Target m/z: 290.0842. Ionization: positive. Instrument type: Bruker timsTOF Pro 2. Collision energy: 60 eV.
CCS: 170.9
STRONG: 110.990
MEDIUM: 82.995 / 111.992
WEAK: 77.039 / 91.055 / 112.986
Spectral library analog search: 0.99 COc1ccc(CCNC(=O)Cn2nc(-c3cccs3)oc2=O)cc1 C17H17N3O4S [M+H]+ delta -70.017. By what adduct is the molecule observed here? [M+H]+. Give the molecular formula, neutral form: C15H15NO3S. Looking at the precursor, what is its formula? C15H16NO3S+. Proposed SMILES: CC(C)(C(=O)O)c1ccc(NC(=O)c2cccs2)cc1. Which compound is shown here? 2-methyl-2-[4-(thiophene-2-amido)phenyl]propanoic acid.
